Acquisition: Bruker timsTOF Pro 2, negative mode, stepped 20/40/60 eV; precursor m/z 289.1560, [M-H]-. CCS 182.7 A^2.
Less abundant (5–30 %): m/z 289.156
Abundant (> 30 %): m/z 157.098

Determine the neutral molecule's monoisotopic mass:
290.1630
Suggest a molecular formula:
C16H22N2O3
Detected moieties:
carboxylic acid; amide; tertiary amine; benzene ring; piperazine
Which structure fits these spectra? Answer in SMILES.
Cc1ccc(CC(=O)N2CCN(C(C)C(=O)O)CC2)cc1
